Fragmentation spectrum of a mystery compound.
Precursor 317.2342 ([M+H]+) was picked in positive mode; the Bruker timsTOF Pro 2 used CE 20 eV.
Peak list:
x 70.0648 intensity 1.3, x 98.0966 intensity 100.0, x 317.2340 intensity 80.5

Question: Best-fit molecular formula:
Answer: C18H28N4O
Question: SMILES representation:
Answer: CN1CCCC(N2CCN(Cc3cccc(C(N)=O)c3)CC2)C1
